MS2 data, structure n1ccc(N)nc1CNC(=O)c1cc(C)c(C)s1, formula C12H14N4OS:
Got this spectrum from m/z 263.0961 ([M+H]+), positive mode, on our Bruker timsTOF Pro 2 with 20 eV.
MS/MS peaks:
    139.0221/100 C7H7OS+
    151.0620/6 C6H7N4O+
    245.0862/17 C12H13N4S+
    263.0971/25 C12H15N4OS+
CCS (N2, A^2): 163.2
